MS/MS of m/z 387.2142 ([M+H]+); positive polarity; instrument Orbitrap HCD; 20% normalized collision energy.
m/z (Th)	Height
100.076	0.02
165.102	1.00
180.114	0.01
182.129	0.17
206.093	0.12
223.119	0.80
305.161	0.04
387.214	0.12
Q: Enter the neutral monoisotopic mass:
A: 386.2066
Q: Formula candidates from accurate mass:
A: C27H30S (+0.3 ppm), C19H26N6O3 (+0.7 ppm), C15H31FN2O8 (+1.2 ppm), C13H32Cl2N8O (-1.8 ppm), C16H27FN6O4 (-2.2 ppm); 35 CHNOPSFCl formulas within 5 ppm
Q: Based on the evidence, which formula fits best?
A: C19H26N6O3
Q: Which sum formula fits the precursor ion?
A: C19H27N6O3+
Q: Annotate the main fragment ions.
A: 305.161 C15H21N4O3+, 223.119 C10H15N4O2+, 206.093 C10H12N3O2+, 182.129 C9H16N3O+, 165.102 C9H13N2O+
Q: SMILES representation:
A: Cn1cc(C2OCCCC2NC(=O)Nc2ccc(N3CCOCC3)nc2)cn1
